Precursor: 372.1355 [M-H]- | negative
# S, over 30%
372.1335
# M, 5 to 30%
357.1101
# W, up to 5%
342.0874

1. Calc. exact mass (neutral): 373.1426
2. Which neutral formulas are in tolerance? C22H19N3O3 (+0.4 ppm), C14H29ClNO6P (+1.8 ppm), C15H16FN9O2 (+4.5 ppm), C12H20FN9O2S (-4.5 ppm); 44 CHNOPSFCl formulas within 5 ppm
3. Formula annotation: C22H19N3O3
4. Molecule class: Benzenoids > Benzene and substituted derivatives > Diphenylethers
5. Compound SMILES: COc1cc2ncnc(Nc3ccc(Oc4ccccc4)cc3)c2cc1OC
6. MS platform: Orbitrap ID-X
7. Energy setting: NCE 20%
